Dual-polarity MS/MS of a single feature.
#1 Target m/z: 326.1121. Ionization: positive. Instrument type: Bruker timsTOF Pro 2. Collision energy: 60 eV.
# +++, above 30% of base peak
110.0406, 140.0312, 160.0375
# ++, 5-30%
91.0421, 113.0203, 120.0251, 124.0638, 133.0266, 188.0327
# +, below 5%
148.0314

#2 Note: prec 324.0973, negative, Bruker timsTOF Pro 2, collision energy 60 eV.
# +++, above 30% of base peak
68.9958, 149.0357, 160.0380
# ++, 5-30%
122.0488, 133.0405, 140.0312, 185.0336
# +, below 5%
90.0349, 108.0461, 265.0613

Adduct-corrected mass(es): 325.1048 from 326.1121 as [M+H]+; 325.1046 from 324.0973 as [M-H]-.
1. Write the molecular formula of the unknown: C15H14F3N3O2
2. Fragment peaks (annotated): from the [M+H]+ precursor, 188.0327 C8H5F3NO+, 160.0375 C7H5F3N+, 140.0312 C7H4F2N+, 91.0421 C6H5N+
3. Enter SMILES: COc1ncc(C)cc1NC(=O)c1ccc(C(F)(F)F)nc1C
4. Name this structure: N-(2-methoxy-5-methylpyridin-3-yl)-2-methyl-6-(trifluoromethyl)pyridine-3-carboxamide
